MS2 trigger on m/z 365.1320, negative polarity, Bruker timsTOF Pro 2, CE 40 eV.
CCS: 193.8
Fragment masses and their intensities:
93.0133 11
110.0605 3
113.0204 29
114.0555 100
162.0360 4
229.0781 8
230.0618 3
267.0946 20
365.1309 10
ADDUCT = [M-H]-
FRAGMENTS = 267.0946 C13H13F2N2O2-; 229.0781 C13H10FN2O-; 114.0555 C5H8NO2-; 113.0204 C6H3F2-; 93.0133 C6H2F-
FORMULA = C18H20F2N2O4
SMILES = O=C(NCC1(C(=O)O)CC1)C1CCN(C(=O)c2ccc(F)cc2F)CC1
